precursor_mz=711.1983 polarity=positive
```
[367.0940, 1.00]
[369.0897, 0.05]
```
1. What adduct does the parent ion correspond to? [2M+Na]+
2. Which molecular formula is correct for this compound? C14H20N2O6S
3. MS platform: Bruker timsTOF Pro 2
4. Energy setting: 20 eV
5. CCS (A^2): 256.1
